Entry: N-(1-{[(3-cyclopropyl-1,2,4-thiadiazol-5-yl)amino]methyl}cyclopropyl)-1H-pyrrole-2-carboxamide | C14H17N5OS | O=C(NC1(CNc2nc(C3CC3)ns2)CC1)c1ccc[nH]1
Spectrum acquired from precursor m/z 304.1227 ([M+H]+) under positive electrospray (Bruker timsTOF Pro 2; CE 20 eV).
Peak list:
mass         Rel. Int.
=========================
211.1023     999
304.1236     493
237.0813     111
142.0441     91
94.0295      48
70.0663      38
163.0875     37
286.1136     29
194.0759     21
CCS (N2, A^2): 171.3
